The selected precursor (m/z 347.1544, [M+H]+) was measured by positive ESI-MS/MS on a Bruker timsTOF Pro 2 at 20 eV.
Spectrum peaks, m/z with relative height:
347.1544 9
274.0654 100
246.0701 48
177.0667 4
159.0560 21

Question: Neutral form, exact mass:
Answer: 346.1463
Question: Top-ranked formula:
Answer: C17H22N4O2S
Question: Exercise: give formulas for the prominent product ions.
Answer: 274.0654 C13H12N3O2S+, 246.0701 C12H12N3OS+, 159.0560 C9H7N2O+
Question: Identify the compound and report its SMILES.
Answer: CCC(C)NC(=O)C1CSCN1C(=O)c1cn2ccc(C)cc2n1
